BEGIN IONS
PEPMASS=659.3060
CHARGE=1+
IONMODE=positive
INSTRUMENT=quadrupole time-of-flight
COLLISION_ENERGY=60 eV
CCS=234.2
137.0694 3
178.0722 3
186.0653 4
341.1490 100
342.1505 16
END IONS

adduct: [2M+Na]+
neutral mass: 318.1580
formula: C17H22N2O4
smiles: CC1(C)Cc2cccc(OCC(=O)N3CCNC(=O)CC3)c2O1
